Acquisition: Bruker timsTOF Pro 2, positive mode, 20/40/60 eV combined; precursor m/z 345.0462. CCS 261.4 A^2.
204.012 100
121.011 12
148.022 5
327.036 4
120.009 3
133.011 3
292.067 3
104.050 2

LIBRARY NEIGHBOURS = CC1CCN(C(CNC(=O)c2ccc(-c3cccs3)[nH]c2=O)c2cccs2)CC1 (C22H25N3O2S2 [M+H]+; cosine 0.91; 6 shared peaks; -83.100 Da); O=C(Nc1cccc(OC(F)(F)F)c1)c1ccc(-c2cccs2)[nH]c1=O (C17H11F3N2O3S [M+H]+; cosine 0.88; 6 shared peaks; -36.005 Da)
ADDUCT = [M+H]+
FORMULA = C17H13ClN2O2S
PRECURSOR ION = C17H14ClN2O2S+
SMILES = Cc1cc(Cl)ccc1NC(=O)c1ccc(-c2cccs2)[nH]c1=O
